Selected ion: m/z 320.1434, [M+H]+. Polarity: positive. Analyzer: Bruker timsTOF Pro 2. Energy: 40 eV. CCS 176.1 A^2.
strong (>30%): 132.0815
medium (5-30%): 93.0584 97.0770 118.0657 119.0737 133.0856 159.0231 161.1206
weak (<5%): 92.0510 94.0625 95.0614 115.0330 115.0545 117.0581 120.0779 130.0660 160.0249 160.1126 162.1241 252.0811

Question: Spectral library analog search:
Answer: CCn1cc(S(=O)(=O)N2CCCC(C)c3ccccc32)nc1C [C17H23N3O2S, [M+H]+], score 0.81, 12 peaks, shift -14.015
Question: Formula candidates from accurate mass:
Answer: C12H24ClF2NO4 (-0.2 ppm), C11H24F2NO5P (+0.3 ppm), C16H21N3O2S (+2.1 ppm); 43 CHNOPSFCl formulas within 10 ppm
Question: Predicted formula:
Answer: C16H21N3O2S
Question: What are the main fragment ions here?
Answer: 161.1206 C11H15N+; 132.0815 C9H10N+; 119.0737 C8H9N+; 118.0657 C8H8N+; 117.0581 C8H7N+; 97.0770 C5H9N2+; 95.0614 C5H7N2+; 93.0584 C6H7N+
Question: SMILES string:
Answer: Cc1nc(S(=O)(=O)N(c2ccccc2)C2CCCC2)cn1C
Question: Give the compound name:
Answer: N-cyclopentyl-1,2-dimethyl-N-phenyl-1H-imidazole-4-sulfonamide
